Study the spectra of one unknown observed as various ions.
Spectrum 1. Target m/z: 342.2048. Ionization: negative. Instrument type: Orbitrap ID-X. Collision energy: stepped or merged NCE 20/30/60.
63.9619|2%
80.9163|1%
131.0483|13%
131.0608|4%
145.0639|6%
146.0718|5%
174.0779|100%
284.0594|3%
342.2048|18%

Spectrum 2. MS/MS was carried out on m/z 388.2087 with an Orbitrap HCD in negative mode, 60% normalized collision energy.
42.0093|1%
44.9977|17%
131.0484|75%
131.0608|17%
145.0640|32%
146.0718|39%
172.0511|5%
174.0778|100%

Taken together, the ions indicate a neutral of 343.2121 from 342.2048 as [M-H]-; 343.2105 from 388.2087 as [M+HCOO]-.
Q: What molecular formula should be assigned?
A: C17H25N7O
Q: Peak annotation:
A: from the [M-H]- precursor, 174.0779 C8H8N5-, 146.0718 C8H8N3-, 145.0639 C8H7N3-, 131.0608 C8H7N2-
Q: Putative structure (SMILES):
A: Cc1nnnn1-c1cccc(NC(=O)NCCN2CCC(C)CC2)c1
